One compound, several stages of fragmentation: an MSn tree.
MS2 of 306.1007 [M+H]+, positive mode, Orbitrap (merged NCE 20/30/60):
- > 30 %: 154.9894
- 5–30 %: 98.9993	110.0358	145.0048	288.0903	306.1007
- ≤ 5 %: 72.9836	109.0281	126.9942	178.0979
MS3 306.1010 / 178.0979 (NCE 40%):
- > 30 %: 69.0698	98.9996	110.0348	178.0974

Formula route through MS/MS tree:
C15H17ClN3O2+, minus C6H5ClO gives C9H12N3O+
1. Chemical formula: C15H16ClN3O2
2. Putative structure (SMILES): O=C(Nc1cc(C2CCCC2)[nH]n1)c1cc(O)ccc1Cl
3. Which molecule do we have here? 2-chloro-N-(5-cyclopentyl-1H-pyrazol-3-yl)-5-hydroxybenzamide
